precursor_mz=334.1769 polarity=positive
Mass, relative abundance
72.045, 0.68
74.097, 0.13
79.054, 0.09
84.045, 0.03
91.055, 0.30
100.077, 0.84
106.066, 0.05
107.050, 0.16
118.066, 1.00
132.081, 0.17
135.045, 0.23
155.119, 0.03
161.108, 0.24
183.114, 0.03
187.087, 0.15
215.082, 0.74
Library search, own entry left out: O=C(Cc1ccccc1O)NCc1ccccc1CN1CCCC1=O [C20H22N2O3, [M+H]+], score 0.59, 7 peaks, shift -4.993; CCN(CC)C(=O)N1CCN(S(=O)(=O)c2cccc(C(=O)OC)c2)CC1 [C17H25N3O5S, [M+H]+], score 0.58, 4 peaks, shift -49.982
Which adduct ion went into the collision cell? [M+H]+
Q: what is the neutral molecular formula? C17H23N3O4
Fragment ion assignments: 215.082 C12H11N2O2+; 118.066 C8H8N+; 100.077 C5H10NO+
Elucidated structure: CCN(CC)C(=O)NC1CCN(C(C(=O)O)c2ccccc2)C1=O
Identify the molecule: 2-{3-[(diethylcarbamoyl)amino]-2-oxopyrrolidin-1-yl}-2-phenylacetic acid
Which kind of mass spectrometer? Bruker timsTOF Pro 2
Energy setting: 40 eV
CCS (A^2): 181.2
